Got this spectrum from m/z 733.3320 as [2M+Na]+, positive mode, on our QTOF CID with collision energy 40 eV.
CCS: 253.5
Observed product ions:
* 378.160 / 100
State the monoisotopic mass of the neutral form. 355.1696
Give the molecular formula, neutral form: C20H22FN3O2
How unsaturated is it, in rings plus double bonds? 11
